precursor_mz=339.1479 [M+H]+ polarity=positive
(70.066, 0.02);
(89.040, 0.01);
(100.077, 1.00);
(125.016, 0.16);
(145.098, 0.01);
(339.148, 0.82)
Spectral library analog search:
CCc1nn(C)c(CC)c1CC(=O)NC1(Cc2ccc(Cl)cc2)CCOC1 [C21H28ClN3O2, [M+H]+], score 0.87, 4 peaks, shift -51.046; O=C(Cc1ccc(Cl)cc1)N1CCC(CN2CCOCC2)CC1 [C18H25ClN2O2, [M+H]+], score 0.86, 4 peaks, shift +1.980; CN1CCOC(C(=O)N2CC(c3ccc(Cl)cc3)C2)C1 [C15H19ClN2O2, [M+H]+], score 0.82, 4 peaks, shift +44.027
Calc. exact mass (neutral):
338.1397
Which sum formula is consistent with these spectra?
C17H23ClN2O3
Fragmentation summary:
125.016 C7H6Cl+; 100.077 C5H10NO+
Which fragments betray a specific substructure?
125.016 = chlorobenzyl, 100.077 = methylene-morpholinium
Identify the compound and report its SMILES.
O=C(CN1CCOCC1)NC1(Cc2ccc(Cl)cc2)CCOC1
Common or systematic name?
N-{3-[(4-chlorophenyl)methyl]oxolan-3-yl}-2-(morpholin-4-yl)acetamide
MS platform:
Bruker timsTOF Pro 2
Energy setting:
20/40/60 eV combined
CCS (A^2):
178.8
